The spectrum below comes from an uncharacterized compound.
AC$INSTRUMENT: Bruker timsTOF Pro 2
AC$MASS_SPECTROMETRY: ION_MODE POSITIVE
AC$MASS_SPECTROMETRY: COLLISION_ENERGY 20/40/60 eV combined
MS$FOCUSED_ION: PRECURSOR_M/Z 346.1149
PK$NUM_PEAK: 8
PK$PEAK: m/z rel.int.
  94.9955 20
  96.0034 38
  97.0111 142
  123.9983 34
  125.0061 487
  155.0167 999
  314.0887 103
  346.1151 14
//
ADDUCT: [M+H]+
FORMULA: C15H23NO4S2
SMILES: COCc1csc(C(=O)N2CCS(=O)(=O)CC2C(C)(C)C)c1
